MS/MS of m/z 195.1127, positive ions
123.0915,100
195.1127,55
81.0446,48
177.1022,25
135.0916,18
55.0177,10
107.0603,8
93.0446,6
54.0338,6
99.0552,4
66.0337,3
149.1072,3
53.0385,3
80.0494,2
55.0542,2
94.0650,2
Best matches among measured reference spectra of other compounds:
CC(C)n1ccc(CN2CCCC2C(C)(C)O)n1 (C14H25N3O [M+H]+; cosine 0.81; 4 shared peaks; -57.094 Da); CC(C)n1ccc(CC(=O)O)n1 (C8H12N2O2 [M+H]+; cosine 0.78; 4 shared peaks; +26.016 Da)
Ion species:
[M+H]+
Anyone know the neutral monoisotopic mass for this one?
194.1055
Based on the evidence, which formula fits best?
C10H14N2O2
Which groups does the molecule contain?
carboxylic acid, pyrazole
Structural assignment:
O=C(O)CCn1ncc2c1CCCC2
Instrument:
Orbitrap ID-X, MSn scans merged into one pseudo-MS2
Collision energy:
merged NCE 20/30/40/45/60
